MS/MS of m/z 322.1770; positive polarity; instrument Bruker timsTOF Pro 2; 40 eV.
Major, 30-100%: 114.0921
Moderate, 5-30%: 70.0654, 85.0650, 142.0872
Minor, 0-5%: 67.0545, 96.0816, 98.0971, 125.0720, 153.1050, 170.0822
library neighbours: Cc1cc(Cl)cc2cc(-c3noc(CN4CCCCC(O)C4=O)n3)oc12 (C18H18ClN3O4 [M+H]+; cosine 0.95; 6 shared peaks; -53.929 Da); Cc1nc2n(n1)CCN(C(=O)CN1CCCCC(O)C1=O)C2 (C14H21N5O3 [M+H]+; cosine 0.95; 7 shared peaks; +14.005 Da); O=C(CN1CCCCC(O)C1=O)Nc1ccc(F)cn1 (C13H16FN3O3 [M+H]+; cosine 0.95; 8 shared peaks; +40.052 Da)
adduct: [M+H]+
neutral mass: 321.1689
formula: C16H23N3O4
rdbe: 7
groups: amide, lactam, alcohol, pyridine
smiles: CCOc1ncc(C)cc1NC(=O)CN1CCCCC(O)C1=O
name: N-(2-ethoxy-5-methylpyridin-3-yl)-2-(3-hydroxy-2-oxoazepan-1-yl)acetamide
